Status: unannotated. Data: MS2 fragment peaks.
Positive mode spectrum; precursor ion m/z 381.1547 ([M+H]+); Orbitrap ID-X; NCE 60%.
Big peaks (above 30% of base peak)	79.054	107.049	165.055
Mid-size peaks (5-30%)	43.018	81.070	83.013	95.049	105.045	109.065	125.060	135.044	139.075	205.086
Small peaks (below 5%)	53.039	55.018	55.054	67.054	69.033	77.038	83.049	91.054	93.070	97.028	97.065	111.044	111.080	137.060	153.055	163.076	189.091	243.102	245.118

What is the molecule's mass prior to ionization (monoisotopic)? 380.1471. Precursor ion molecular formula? C19H25O8+. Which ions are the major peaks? 165.055 C9H9O3+; 107.049 C7H7O+; 79.054 C6H7+. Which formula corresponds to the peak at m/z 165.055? C9H9O3+. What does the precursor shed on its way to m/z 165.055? C10H16O5. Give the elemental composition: C19H24O8. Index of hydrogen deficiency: 8. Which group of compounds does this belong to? Benzene and substituted derivatives / Benzoic acids and derivatives. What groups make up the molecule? ester, ketone, phenol, alcohol, methoxy, benzene ring. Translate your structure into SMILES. COC(=O)c1c(C)cc(OC2=C(C)C(=O)C(O)C(C)(OC)C2O)c(C)c1O.
